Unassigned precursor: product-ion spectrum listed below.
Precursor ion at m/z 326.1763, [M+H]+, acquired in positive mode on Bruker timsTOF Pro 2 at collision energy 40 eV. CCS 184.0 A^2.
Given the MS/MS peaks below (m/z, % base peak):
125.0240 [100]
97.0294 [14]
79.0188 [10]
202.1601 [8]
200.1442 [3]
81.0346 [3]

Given [M+H]+, one obtains M = 326.1763 - 1.0073 = 325.1690 Da.
Q: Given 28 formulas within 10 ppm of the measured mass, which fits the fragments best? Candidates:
C17H24FNO4 +0.3 ppm, 100%
C14H25F2NO5 -3.2 ppm, 100%
C20H23NO3 +3.8 ppm, 100%
C15H24ClN5O +6.4 ppm, 100%
Tie-break: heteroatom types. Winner C20H23NO3 (+3.8 ppm, RDBE 10); runner-up C17H24FNO4 needs more element kinds.
Explaining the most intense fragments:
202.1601 C14H20N+, loss of C6H4O3
125.0240 C6H5O3+, loss of C14H19N
97.0294 C5H5O2+, loss of C15H19NO
79.0188 C5H3O+, loss of C15H21NO2
Fragments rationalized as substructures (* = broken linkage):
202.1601 *N1CCC2(CCc3ccccc3C2)CC1
125.0240 *Cc1ccc(C(=O)O)o1
97.0294 *C(=O)c1ccc(*)o1
79.0188 *Cc1ccc(*)o1
ID: O=C(O)c1ccc(CN2CCC3(CCc4ccccc4C3)CC2)o1  FORMULA: C20H23NO3
